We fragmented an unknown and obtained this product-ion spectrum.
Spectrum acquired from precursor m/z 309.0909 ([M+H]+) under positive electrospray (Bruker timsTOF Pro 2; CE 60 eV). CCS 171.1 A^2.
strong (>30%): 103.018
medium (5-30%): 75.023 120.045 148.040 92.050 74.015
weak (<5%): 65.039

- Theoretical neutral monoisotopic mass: 308.0831
- What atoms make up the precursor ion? C14H17N2O4S+
- For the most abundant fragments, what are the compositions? 148.040 C8H6NO2+, 120.045 C7H6NO+, 103.018 C7H3O+, 92.050 C6H6N+, 75.023 C6H3+, 74.015 C6H2+, 65.039 C5H5+
- Give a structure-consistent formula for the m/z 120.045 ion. C7H6NO+
- Determine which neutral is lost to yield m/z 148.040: C6H11NO2S
- Based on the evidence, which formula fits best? C14H16N2O4S
- In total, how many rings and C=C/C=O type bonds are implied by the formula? 8
- Groups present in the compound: ester, amide, thioether, benzene ring
- Structure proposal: CCOC(=O)C1CSCN1C(=O)c1ccc(C(N)=O)cc1
